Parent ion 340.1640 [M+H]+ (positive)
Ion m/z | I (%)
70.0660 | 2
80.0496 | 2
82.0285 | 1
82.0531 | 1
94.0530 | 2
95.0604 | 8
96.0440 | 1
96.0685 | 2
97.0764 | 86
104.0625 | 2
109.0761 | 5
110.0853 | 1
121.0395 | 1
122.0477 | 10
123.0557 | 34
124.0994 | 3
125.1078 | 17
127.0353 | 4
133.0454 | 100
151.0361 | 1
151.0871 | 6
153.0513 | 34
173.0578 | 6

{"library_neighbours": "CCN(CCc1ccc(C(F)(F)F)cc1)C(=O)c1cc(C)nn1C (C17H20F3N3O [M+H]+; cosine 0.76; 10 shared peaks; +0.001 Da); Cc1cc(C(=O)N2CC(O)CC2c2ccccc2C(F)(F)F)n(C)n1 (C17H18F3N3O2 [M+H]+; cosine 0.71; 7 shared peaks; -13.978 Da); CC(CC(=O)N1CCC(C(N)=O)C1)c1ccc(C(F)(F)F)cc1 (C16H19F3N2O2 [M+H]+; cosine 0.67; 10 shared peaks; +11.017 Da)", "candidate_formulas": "C12H26N3O6P (+2.4 ppm), C17H20F3N3O (+2.6 ppm), C15H25N5S2 (+4.7 ppm), C10H17F4N9 (+7.1 ppm), C17H26ClN3S (+9.2 ppm); 42 CHNOPSFCl formulas within 10 ppm", "formula": "C17H20F3N3O", "groups": "amide; benzene ring; pyrazole; trifluoromethyl", "smiles": "CCn1nc(C)c(C(=O)NC(C)c2ccc(C(F)(F)F)cc2)c1C", "name": "1-ethyl-3,5-dimethyl-N-{1-[4-(trifluoromethyl)phenyl]ethyl}-1H-pyrazole-4-carboxamide", "instrument": "Bruker timsTOF Pro 2", "collision_energy": "60 eV", "ccs": "185.9"}
